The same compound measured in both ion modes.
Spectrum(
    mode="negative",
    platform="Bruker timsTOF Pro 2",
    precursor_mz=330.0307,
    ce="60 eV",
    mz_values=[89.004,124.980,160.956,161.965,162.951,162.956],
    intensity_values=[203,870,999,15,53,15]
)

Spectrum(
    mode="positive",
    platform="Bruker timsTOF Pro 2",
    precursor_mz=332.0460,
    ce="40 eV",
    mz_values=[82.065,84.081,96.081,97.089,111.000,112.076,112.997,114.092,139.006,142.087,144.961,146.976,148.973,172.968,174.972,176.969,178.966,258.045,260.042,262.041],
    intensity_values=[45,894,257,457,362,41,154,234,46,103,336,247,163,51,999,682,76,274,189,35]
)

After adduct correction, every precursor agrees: 331.0380 from 330.0307 as [M-H]-, 331.0387 from 332.0460 as [M+H]+.
{"formula": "C14H15Cl2NO4", "fragments": "from the [M+H]+ precursor, 174.972 C7H5Cl2O+, 144.961 C6H3Cl2+, 111.000 C6H4Cl+, 97.089 C6H11N+, 84.081 C5H10N+", "smiles": "C1CCN(C(=O)COc2cc(Cl)cc(Cl)c2)C(C(=O)O)C1"}
